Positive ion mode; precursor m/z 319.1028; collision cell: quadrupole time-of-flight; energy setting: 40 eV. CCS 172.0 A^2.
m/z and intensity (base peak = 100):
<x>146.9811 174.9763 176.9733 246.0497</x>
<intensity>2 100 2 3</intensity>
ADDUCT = [M+H]+
CANDIDATE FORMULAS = C14H17ClF2N2O2 (+2.7 ppm), C13H20FN2O2PS (-3.7 ppm), C10H24ClN2O3PS (+6.7 ppm), C15H10N8O (-7.0 ppm); 66 CHNOPSFCl formulas within 10 ppm
FORMULA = C14H17ClF2N2O2
SMILES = CCNC(=O)C(C)(C)CNC(=O)c1cc(F)c(Cl)cc1F
